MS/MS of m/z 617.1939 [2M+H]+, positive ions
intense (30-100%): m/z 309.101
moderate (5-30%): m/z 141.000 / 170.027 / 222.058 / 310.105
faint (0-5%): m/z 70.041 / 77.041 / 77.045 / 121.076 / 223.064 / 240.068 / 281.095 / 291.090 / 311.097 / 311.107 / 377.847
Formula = C13H16N4O3S
Fragments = 309.101 C13H17N4O3S+, 222.058 C11H12NO2S+, 141.000 C6H5O2S+
Name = 1-(benzenesulfonyl)-3-[(1H-1,2,3-triazol-1-yl)methyl]pyrrolidin-3-ol
Smiles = O=S(=O)(c1ccccc1)N1CCC(O)(Cn2ccnn2)C1
Instrument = Bruker timsTOF Pro 2
Collision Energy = 40 eV
Ccs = 226.2
